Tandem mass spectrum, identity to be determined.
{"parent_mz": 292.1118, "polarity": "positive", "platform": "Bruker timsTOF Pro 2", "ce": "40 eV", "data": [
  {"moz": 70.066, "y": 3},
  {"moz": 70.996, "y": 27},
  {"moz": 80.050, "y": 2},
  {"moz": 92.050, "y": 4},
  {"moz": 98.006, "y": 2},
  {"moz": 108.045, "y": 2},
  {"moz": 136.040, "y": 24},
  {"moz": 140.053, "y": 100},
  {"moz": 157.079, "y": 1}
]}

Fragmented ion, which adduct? [M+H]+
Proposed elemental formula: C14H17N3O2S
Structure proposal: Cc1cc(=O)c(C(=O)NCc2csc(C(C)C)n2)c[nH]1
Identified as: 6-methyl-4-oxo-N-{[2-(propan-2-yl)-1,3-thiazol-4-yl]methyl}-1,4-dihydropyridine-3-carboxamide
